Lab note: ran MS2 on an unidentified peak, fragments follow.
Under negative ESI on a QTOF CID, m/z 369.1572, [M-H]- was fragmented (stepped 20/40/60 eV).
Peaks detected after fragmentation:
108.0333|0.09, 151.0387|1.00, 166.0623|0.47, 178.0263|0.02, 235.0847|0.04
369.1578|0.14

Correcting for [M-H]-, the parent compound comes out at 369.1572 + 1.0073 = 370.1645 Da.
Formula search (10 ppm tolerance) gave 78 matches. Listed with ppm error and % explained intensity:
C12H22N10O2S -0.8 ppm, 100%
C19H22N4O4 +1.0 ppm, 100%
C16H23FN4O5 -2.1 ppm, 100%
C14H23ClN8O2 +3.3 ppm, 100%
Tie-break: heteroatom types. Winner C19H22N4O4 (+1.0 ppm, RDBE 11); runner-up C12H22N10O2S needs more element kinds.
Explaining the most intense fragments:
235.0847 C10H11N4O3-, loss of C9H10O
166.0623 C7H8N3O2-, loss of C12H13NO2
108.0333 C5H4N2O-, loss of C14H17N2O3
The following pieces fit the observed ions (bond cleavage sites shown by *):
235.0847 *CCN(*)C(=O)Nc1cnc(OC)c(C(N)=O)c1
166.0623 *Nc1cnc(OC)c(C(N)=O)c1
Assigned: 3-benzyl-N-(5-carbamoyl-6-methoxypyridin-3-yl)morpholine-4-carboxamide / C19H22N4O4 / COc1ncc(NC(=O)N2CCOCC2Cc2ccccc2)cc1C(N)=O
